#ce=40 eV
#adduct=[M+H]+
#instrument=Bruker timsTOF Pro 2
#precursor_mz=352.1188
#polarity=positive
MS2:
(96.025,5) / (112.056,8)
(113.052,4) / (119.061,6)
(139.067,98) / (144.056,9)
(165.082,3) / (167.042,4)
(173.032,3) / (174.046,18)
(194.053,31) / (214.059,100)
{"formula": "C16H13F4N5", "smiles": "N#Cc1ccc(C(F)(F)F)nc1N1CCN(c2ncccc2F)CC1"}
